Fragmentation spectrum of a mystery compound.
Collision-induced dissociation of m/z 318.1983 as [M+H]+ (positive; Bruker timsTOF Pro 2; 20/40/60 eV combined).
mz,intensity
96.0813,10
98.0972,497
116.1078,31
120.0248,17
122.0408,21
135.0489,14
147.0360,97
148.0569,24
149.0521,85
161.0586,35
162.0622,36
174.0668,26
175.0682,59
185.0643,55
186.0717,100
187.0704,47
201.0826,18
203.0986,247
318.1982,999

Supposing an [M+H]+ ion, M works out to 318.1983 - 1.0073 = 317.1910 Da.
Against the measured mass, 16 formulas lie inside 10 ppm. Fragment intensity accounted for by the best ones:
C18H24FN3O +2.2 ppm, 94%
C17H29ClFNO -3.6 ppm, 73%
C10H23N9O3 -4.3 ppm, 77%
C13H27N5O2S +7.8 ppm, 90%
The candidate C18H24FN3O wins on explained fragment intensity; error +2.2 ppm, RDBE 8.
Given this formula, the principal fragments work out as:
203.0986 C12H12FN2+, loss of C6H13NO
186.0717 C12H9FN+, loss of C6H16N2O
149.0521 C8H6FN2+, loss of C10H19NO
147.0360 C8H4FN2+, loss of C10H21NO
98.0972 C6H12N+, loss of C12H13FN2O
Candidate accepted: N#Cc1cc(F)ccc1N1CCC(OCCN2CCCC2)CC1, C18H24FN3O.
